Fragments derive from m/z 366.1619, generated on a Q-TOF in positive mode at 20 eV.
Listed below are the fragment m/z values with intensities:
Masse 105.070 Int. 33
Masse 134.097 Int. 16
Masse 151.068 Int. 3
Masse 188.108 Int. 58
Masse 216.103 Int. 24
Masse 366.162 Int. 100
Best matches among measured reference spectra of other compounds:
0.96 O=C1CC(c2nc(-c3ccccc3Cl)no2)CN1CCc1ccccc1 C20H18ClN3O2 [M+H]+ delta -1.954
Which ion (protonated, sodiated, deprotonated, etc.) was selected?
[M+H]+
Possible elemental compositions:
C21H20FN3O2 (+1.8 ppm), C12H27Cl2F2N5O (-4.0 ppm), C9H26F2N7O2PS (-7.7 ppm), C10H26ClF2N7OS (-8.2 ppm), C14H27ClF3NO4 (-9.4 ppm); 73 CHNOPSFCl formulas within 10 ppm
What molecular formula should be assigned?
C21H20FN3O2
Identify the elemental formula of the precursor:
C21H21FN3O2+
Which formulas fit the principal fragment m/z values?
105.070 C8H9+
Give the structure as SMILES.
c1c(-c2noc(C3CC(=O)N(CCc4ccccc4)C3)n2)ccc(F)c1C
